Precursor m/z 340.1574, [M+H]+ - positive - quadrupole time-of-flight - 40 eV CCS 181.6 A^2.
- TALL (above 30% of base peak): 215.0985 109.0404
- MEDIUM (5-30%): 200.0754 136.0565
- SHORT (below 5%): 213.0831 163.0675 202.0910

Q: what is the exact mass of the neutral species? 339.1495
Molecular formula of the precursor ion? C18H19FN5O+
Key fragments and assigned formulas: 215.0985 C13H12FN2+; 200.0754 C12H9FN2+; 109.0404 C5H5N2O+
The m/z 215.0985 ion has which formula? C13H12FN2+
Neutral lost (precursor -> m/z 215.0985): C5H7N3O
Predicted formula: C18H18FN5O
rdbe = 12
Detected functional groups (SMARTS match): amide, benzene ring, pyrrolidine, imidazole, pyrazole, aryl fluoride
Common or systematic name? 4-(2-fluorophenyl)-2-[1-(1-methyl-1H-pyrazole-4-carbonyl)pyrrolidin-2-yl]-1H-imidazole
Give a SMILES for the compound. Cn1cc(C(=O)N2CCCC2c2nc(-c3ccccc3F)c[nH]2)cn1
